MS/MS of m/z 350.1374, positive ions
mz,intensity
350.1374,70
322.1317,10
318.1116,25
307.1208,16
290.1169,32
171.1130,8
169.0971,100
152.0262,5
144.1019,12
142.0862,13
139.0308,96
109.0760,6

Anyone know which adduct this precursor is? [M+H]+. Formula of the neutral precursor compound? C16H20ClN5O2. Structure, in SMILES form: COC(=O)C1CCN(c2nnnn2CCc2ccc(Cl)cc2)CC1. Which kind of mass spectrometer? Orbitrap ID-X. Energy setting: 20% (normalized).
